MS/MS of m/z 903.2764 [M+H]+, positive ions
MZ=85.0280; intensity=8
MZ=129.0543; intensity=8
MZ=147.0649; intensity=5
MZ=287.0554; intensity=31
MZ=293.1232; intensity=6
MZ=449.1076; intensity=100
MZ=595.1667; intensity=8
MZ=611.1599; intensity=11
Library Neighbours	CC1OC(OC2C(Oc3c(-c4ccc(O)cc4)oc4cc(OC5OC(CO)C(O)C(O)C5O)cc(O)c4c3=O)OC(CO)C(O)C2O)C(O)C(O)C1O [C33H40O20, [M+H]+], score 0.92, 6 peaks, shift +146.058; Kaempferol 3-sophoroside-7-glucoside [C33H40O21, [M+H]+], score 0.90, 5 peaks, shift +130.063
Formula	C39H50O24
Smiles	CC1OC(OCC2OC(Oc3c(-c4ccc(O)cc4)oc4cc(OC5OC(CO)C(O)C(O)C5OC5OC(C)C(O)C(O)C5O)cc(O)c4c3=O)C(O)C(O)C2O)C(O)C(O)C1O
Instrument	Orbitrap ID-X
Collision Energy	15% (normalized)
